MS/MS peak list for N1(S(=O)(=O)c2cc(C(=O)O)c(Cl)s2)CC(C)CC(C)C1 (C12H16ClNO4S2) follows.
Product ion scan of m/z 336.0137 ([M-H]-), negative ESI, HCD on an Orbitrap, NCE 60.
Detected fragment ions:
63.962: 0.44
64.970: 0.17
114.941: 1.00
176.074: 0.06
